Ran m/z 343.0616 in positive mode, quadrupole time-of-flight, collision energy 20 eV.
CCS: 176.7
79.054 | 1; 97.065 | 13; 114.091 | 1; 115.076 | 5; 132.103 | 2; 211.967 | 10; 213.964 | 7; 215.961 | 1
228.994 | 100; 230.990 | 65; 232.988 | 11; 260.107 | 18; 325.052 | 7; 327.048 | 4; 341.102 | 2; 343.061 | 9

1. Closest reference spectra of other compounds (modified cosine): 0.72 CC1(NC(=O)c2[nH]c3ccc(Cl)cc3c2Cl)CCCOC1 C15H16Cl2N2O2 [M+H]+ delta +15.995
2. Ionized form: [M+H]+
3. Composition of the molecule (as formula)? C15H16Cl2N2O3
4. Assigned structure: O=C(NC1(CO)CCOCC1)c1[nH]c2ccc(Cl)cc2c1Cl
5. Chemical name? 3,5-dichloro-N-[4-(hydroxymethyl)oxan-4-yl]-1H-indole-2-carboxamide
